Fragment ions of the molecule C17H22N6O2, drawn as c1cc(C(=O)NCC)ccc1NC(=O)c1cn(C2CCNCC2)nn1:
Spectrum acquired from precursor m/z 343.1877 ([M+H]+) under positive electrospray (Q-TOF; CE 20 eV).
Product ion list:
<pre>
m/z 84.0812 intensidad 100 [C5H10N+]
m/z 343.1890 intensidad 90 [C17H23N6O2+]
m/z 232.1096 intensidad 43
m/z 298.1309 intensidad 29 [C15H16N5O2+]
m/z 260.1147 intensidad 22 [C12H14N5O2+]
m/z 187.0510 intensidad 20
m/z 270.1238 intensidad 19
m/z 161.0726 intensidad 12 [C9H9N2O+]
m/z 205.0977 intensidad 11
m/z 165.1042 intensidad 9 [C9H13N2O+]
m/z 82.0656 intensidad 9 [C5H8N+]
m/z 147.0930 intensidad 8 [C9H11N2+]
m/z 151.0874 intensidad 8 [C8H11N2O+]
</pre>
